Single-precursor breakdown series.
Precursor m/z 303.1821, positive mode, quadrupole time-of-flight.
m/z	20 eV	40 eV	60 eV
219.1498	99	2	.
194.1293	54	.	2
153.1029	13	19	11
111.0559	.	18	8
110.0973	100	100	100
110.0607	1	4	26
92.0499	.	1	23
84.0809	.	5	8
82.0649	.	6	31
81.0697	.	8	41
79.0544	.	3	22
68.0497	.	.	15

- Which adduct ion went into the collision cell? [M+H]+
- Formula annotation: C16H22N4O2
- Resolved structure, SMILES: Cc1cccc(OC2CCN(C(C)c3nnc(C)o3)CC2)n1
